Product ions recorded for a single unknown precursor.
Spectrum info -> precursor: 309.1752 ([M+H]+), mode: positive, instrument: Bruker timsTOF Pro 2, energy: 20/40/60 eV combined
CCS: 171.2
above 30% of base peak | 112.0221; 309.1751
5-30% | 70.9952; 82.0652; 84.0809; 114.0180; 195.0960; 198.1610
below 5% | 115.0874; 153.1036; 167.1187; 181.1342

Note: [M+H]+ assumed; M = 309.1752 - 1.0073 = 308.1679 Da.
Filtering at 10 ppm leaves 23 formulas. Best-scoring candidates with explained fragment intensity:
C12H25FN4O2S -1.0 ppm, 94%
C13H29N2O2PS -2.6 ppm, 82%
C15H24N4OS +2.7 ppm, 96%
C8H21FN10S +7.7 ppm, 80%
Tied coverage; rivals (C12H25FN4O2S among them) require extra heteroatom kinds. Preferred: C15H24N4OS, +2.7 ppm, RDBE 6.
My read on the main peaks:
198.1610 C10H20N3O+, loss of C5H5NS
195.0960 C10H15N2S+, loss of C5H10N2O
112.0221 C5H6NS+, loss of C10H19N3O
84.0809 C5H10N+, loss of C10H15N3OS; tetrahydropyridinium (piperidine type)
82.0652 C5H8N+, loss of C10H17N3OS
Which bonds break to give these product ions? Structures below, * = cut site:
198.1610 *N1CCC(N2CCN(CC)C2=O)CC1
195.0960 *C1CCN(Cc2cnc(C)s2)CC1
112.0221 *Cc1cnc(C)s1
84.0809 *C1CCN(*)CC1
The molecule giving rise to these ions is CCN1CCN(C2CCN(Cc3cnc(C)s3)CC2)C1=O (C15H24N4OS).
